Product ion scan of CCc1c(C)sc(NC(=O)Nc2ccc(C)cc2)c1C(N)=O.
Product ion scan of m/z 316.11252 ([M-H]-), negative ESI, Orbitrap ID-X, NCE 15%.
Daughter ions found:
140.05328 : 10, 149.07132 : 14, 183.05898 : 100, 316.11188 : 5
